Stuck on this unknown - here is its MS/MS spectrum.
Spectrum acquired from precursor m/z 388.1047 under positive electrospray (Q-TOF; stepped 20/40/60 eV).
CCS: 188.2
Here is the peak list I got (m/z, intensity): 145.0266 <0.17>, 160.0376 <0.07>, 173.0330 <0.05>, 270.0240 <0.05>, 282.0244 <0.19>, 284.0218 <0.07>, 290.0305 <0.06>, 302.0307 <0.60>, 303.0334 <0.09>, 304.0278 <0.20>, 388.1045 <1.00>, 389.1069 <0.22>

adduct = [M+H]+
formula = C17H17ClF3N3O2
smiles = O=c1c(Cl)c(NCCC2CCCO2)cnn1-c1cccc(C(F)(F)F)c1
